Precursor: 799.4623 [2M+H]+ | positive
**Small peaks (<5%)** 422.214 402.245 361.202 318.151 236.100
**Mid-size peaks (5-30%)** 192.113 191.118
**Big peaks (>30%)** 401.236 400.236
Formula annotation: C21H29N5O3. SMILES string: Cc1cc(C(=O)N2CCC(n3ncc(C(=O)O)c3C)CC2)nn1C1CCCCC1. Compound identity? 1-[1-(1-cyclohexyl-5-methyl-1H-pyrazole-3-carbonyl)piperidin-4-yl]-5-methyl-1H-pyrazole-4-carboxylic acid. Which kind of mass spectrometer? Bruker timsTOF Pro 2. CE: 20/40/60 eV combined. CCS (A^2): 277.2.
